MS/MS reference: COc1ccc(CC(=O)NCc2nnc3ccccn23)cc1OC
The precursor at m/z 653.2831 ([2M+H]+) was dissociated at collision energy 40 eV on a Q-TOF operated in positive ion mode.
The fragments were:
| mass/charge | rel_int (%) |
| :-: | :-: |
| 327.147 | 100 |
| 149.084 | 51 |
| 132.055 | 6 |
| 120.058 | 3 |
CCS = 238.0
